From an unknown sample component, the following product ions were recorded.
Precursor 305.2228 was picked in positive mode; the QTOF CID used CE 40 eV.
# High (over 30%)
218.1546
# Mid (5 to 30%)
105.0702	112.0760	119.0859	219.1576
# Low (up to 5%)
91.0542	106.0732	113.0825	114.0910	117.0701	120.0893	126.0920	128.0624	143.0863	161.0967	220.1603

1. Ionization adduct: [M+H]+
2. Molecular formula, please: C18H28N2O2
3. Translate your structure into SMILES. Cc1ccc(CCCC(=O)N(C)CCN2CCOCC2)cc1
